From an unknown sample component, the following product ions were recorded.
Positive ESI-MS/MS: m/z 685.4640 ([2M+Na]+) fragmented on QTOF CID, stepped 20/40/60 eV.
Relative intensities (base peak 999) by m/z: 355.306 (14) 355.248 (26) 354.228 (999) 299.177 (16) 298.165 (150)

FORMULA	C18H29N5O
SMILES	Cn1ccc(CNC(=O)Nc2cc(C(C)(C)C)nn2C(C)(C)C)c1
